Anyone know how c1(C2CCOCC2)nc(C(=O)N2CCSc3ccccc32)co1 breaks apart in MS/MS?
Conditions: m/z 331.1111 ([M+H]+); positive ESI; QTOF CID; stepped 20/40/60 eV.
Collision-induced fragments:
# +++ [above 30% of base peak]
180.066 [C9H10NO3+] 331.112 [C17H19N2O3S+]
# ++ [5-30%]
94.066 [C6H8N+] 96.081 [C6H10N+] 106.065 [C7H8N+] 122.060 [C7H8NO+] 124.076 [C7H10NO+] 134.061 [C8H8NO+] 150.055 [C8H8NO2+] 152.071 [C8H10NO2+] 162.056 [C9H8NO2+] 198.076
# + [below 5%]
67.055 [C5H7+] 77.039 [C6H5+] 79.055 [C6H7+] 80.050 [C5H6N+] 93.057 [C6H7N+] 107.050 [C7H7O+] 123.069 [C7H9NO+] 178.033 [C9H8NOS+]
